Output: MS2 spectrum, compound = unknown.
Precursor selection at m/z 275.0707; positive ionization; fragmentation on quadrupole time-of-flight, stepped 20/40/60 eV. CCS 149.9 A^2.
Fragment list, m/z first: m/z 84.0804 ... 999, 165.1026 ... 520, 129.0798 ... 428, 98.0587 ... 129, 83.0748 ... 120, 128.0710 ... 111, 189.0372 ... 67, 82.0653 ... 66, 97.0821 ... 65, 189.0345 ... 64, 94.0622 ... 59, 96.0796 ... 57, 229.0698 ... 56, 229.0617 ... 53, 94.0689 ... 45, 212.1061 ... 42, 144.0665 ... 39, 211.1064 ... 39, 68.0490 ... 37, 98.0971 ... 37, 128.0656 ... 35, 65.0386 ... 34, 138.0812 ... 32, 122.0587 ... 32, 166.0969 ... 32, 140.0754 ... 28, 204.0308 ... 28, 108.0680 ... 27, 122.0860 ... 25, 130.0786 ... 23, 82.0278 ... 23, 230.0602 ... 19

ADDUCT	[M+H]+
FORMULA	C10H14N2O5S
GROUPS	carboxylic acid; sulfonamide
SMILES	CC(C(=O)O)N(C1CC1)S(=O)(=O)Cc1ccon1
NAME	2-[N-cyclopropyl(1,2-oxazol-3-yl)methanesulfonamido]propanoic acid
